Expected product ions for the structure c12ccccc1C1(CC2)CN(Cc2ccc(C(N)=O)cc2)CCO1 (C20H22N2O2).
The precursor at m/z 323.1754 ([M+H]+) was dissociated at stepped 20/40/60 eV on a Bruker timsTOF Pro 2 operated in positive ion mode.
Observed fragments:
77.0395 (6, C6H5+), 79.0551 (4, C6H7+), 106.0659 (100, C7H8N+), 117.0704 (2, C9H9+), 128.0625 (5, C10H8+), 129.0702 (12, C10H9+), 134.0607 (48, C8H8NO+), 158.0971 (4, C11H12N+), 189.1154 (5, C12H15NO+), 195.1132 (5, C10H15N2O2+), 306.1496 (2, C20H20NO2+), 323.1765 (89, C20H23N2O2+)
